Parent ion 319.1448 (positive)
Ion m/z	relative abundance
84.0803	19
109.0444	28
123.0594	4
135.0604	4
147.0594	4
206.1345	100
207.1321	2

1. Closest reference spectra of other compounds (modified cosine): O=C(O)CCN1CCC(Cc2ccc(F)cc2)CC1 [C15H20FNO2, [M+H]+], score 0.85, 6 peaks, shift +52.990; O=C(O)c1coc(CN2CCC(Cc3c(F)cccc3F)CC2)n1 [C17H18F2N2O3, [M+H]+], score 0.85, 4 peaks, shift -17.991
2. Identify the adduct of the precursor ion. [M+H]+
3. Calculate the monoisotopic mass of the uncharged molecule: 318.1380
4. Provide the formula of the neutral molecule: C17H19FN2O3
5. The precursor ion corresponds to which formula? C17H20FN2O3+
6. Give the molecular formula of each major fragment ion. 206.1345 C13H17FN+; 109.0444 C7H6F+; 84.0803 C5H10N+
7. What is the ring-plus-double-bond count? 9
8. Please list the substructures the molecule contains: carboxylic acid; tertiary amine; benzene ring; piperidine; aryl fluoride
9. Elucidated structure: O=C(O)c1coc(CN2CCCCC2Cc2ccccc2F)n1
10. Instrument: Bruker timsTOF Pro 2
11. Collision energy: 40 eV
12. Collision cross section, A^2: 168.7
